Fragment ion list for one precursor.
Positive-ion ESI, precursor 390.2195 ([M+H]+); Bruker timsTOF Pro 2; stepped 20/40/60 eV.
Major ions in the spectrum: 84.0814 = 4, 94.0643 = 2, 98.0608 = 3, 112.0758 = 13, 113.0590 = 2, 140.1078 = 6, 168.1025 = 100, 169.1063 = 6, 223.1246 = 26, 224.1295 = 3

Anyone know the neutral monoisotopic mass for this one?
389.2115
Formula, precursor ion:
C21H29FN3O3+
For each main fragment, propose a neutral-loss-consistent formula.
223.1246 C12H16FN2O+, 140.1078 C8H14NO+, 112.0758 C6H10NO+
What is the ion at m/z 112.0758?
C6H10NO+
Neutral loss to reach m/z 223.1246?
C9H13NO2
Key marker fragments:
84.0814 = tetrahydropyridinium (piperidine type)
Proposed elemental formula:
C21H28FN3O3
rdbe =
9
Predicted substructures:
amide; benzene ring; piperidine; aryl fluoride
Q: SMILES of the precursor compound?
CCC(=O)N1CCCCC1C(=O)N1CCC(C(=O)Nc2ccc(F)cc2)CC1
